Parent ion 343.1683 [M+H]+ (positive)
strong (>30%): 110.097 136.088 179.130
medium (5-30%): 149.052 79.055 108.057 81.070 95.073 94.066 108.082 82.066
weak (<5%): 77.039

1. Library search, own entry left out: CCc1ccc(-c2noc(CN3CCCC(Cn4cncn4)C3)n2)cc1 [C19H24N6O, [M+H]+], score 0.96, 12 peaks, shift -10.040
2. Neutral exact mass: 342.1604
3. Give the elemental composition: C17H19FN6O
4. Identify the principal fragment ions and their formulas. 149.052 C8H6FN2+, 110.097 C7H12N+, 79.055 C6H7+
5. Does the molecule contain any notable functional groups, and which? tertiary amine; benzene ring; piperidine; aryl fluoride
6. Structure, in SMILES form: Fc1ccccc1-c1noc(CN2CCCC(Cn3cncn3)C2)n1
7. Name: 1-{[3-(2-fluorophenyl)-1,2,4-oxadiazol-5-yl]methyl}-3-[(1H-1,2,4-triazol-1-yl)methyl]piperidine
8. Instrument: Bruker timsTOF Pro 2
9. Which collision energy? 60 eV
10. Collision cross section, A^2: 177.7
